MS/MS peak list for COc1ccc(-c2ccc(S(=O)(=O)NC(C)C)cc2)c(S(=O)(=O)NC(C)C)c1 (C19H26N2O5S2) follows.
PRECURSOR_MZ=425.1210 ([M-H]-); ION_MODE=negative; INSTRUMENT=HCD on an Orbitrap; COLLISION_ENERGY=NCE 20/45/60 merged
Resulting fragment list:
M (5-30%) | 64.969 [HO2S-] / 122.027 [C3H8NO2S-] / 230.039 / 289.076 / 292.063
S (above 30% of base peak) | 63.962 [O2S-] / 331.111 / 425.119 [C19H25N2O5S2-]
